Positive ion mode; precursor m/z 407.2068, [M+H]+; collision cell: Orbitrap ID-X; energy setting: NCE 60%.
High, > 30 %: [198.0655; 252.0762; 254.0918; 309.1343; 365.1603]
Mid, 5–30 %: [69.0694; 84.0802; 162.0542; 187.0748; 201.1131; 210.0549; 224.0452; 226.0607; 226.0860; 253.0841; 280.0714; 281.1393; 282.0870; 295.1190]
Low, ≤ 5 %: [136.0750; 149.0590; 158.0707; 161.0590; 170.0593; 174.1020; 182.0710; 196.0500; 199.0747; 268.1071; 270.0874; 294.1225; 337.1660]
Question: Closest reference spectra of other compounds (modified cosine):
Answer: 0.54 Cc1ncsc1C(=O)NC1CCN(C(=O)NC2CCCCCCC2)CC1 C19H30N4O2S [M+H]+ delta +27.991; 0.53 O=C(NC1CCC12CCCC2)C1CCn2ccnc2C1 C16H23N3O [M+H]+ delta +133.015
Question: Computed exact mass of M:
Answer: 406.2005
Question: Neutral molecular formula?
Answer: C23H26N4O3
Question: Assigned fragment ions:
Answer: 309.1343 C17H17N4O2+, 254.0918 C14H12N3O2+, 252.0762 C14H10N3O2+
Question: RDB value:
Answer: 13
Question: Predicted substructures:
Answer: amide; benzene ring; pyridine; pyrrolidine; pyrazole
Question: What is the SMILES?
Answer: C1COc2ccc(-c3cc(C(=O)N4CCC(C)C4)c4cnn(C(C)C)c4n3)cc2O1
